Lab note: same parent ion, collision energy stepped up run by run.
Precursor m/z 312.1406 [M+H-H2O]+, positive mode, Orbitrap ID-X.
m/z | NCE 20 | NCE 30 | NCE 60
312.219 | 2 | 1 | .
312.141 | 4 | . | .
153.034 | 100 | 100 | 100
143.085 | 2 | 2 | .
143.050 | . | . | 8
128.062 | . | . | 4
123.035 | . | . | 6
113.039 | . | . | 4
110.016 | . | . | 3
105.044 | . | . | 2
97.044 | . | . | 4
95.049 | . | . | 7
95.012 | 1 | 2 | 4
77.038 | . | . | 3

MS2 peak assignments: 153.034 C8H6FO2+
Which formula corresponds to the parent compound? C19H20FNO3
Compound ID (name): N-(2-cyclopropyl-2-hydroxy-2-phenylethyl)-3-fluoro-4-methoxybenzamide
Predicted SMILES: COc1ccc(C(=O)NCC(O)(c2ccccc2)C2CC2)cc1F
